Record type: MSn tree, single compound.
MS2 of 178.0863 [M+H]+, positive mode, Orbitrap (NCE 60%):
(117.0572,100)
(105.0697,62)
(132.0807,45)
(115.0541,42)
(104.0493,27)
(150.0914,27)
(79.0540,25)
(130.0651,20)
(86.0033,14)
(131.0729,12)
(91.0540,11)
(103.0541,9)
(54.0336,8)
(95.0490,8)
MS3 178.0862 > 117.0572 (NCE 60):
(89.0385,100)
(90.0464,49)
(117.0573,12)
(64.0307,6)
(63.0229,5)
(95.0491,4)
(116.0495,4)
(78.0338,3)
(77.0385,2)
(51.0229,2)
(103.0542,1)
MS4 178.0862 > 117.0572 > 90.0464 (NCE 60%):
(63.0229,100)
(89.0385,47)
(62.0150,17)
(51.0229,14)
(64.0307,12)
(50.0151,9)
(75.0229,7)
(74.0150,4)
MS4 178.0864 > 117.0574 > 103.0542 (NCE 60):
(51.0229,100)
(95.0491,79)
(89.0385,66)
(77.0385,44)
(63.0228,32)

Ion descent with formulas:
C10H12NO2+ -(C2H5O2)-> C8H7N+ -(CHN)-> C7H6+
C10H12NO2+ -(C2H5O2)-> C8H7N+ -(N)-> C8H7+
formula: C10H11NO2
smiles: c1(C(=O)O)ccc2c(n1)CCCC2
